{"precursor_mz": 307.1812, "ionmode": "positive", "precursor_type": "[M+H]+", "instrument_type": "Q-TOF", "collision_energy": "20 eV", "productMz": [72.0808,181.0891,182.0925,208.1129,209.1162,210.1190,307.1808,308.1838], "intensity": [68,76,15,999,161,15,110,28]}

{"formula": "C20H22N2O", "groups": "amide, aniline nitrogen, benzene ring, pyrrolidine", "smiles": "CC(Nc1ccc2c(c1)Cc1ccccc1-2)C(=O)N1CCCC1"}
